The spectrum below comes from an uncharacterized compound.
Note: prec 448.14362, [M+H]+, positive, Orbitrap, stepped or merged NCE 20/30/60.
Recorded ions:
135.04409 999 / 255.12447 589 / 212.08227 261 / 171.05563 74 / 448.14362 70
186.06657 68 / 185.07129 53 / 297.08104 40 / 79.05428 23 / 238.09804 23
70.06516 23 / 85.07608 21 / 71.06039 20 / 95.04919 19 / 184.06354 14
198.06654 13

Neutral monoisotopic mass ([M+H]+): 448.14362 - 1.0073 = 447.1363 Da
Taking C23H21N5O3S from the 117 candidates at 5 ppm (-0.4 ppm error, RDBE 16).
Given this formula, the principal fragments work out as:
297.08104 C15H13N4OS+, loss of C8H9NO2
255.12447 C14H15N4O+, loss of C9H7NO2S
212.08227 C12H10N3O+, loss of C11H12N2O2S
186.06657 C10H8N3O+, loss of C13H14N2O2S
171.05563 C10H7N2O+, loss of C13H15N3O2S
135.04409 C8H7O2+, loss of C15H15N5OS; methylenedioxybenzyl or methoxybenzoyl
Pieces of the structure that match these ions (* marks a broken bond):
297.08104 *C(=S)N1CCN(c2ncnc3c2oc2ccccc23)CC1
255.12447 *N1CCN(c2ncnc3c2oc2ccccc23)CC1
186.06657 *N(*)c1ncnc2c1oc1ccccc12
171.05563 *c1ncnc2c1oc1ccccc12
Likely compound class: Organoheterocyclic compounds > Diazinanes > Piperazines
The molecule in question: Amuvatinib (C23H21N5O3S), SMILES S=C(NCc1ccc2c(c1)OCO2)N1CCN(c2ncnc3c2oc2ccccc23)CC1.
